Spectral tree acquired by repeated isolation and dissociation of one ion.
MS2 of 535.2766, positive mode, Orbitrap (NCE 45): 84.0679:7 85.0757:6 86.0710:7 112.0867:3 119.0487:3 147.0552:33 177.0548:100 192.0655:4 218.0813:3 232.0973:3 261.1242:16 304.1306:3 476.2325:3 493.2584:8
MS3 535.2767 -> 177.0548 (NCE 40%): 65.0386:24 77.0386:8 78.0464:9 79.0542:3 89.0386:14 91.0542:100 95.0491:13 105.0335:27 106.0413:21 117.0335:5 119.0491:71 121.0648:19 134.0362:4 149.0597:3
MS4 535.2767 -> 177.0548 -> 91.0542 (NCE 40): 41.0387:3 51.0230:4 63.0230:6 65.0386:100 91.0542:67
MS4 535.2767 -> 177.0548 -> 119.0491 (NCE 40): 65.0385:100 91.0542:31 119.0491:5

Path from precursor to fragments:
C27H35N8O4+ -(C17H26N8O)-> C10H9O3+ -(C3H2O3)-> C7H7+
C27H35N8O4+ -(C17H26N8O)-> C10H9O3+ -(C2H2O2)-> C8H7O+
Question: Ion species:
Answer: [M+H]+
Question: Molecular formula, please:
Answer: C27H34N8O4
Question: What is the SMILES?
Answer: COC(=O)c1cc(CN2CCN(C(=N)N)CC2)cc(C(=O)N2CCN(C(=O)c3ccc(C(=N)N)cc3)CC2)c1
